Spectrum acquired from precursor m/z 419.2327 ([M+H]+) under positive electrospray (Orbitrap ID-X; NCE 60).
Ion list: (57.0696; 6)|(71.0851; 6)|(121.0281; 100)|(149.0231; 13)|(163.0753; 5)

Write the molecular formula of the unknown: C26H30N2O3. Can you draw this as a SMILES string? CC(C)Oc1ccc(C(=O)NCC(c2cccc3ccccc23)N2CCOCC2)cc1.
